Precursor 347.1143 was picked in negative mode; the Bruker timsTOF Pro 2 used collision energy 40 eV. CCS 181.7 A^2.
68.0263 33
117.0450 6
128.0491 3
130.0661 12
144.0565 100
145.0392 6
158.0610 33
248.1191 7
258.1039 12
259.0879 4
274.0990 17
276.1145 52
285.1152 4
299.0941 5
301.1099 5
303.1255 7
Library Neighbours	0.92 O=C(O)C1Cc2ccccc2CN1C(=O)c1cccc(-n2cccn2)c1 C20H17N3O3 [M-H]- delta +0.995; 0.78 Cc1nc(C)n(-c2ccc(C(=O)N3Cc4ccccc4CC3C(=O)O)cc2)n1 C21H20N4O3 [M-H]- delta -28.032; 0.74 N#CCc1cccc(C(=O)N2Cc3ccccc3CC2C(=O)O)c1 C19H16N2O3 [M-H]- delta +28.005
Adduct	[M-H]-
Neutral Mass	348.1222
Formula	C19H16N4O3
Precursor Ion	C19H15N4O3-
Rdbe	14
Smiles	O=C(O)C1Cc2ccccc2CN1C(=O)c1cccc(-n2cncn2)c1
Name	2-[3-(1H-1,2,4-triazol-1-yl)benzoyl]-1,2,3,4-tetrahydroisoquinoline-3-carboxylic acid
